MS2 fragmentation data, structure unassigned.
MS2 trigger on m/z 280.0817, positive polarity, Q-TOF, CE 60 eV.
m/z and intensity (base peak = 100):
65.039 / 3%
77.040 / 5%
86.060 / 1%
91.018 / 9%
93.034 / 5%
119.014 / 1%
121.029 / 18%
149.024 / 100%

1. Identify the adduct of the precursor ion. [M+H]+
2. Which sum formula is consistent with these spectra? C13H13NO6
3. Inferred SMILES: O=C(O)C1CN(C(=O)c2cccc3c2OCO3)CCO1
